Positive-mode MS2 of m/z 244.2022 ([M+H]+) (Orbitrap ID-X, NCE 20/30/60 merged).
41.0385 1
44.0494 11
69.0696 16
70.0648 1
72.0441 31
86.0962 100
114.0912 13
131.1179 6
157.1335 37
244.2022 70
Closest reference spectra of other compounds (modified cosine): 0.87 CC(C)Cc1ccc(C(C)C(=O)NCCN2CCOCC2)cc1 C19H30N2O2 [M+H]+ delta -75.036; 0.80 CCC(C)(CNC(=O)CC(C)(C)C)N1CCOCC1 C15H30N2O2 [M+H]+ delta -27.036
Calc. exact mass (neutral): 243.1947
Candidate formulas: C12H25N3O2 (+1.0 ppm)
Suggest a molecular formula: C12H25N3O2
Substructure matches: amide, primary amine, tertiary amine, morpholine
Give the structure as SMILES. CCC(C)C(N)C(=O)NCCN1CCOCC1
